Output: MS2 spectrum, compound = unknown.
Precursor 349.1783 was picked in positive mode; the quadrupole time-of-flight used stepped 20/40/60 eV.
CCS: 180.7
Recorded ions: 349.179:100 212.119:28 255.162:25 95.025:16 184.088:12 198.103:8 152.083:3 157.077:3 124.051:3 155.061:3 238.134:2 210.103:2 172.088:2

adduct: [M+H]+
formula: C19H20N6O
smiles: O=C(c1cc[nH]n1)N1CCCN(c2ccc(-c3ccccc3)nn2)CC1
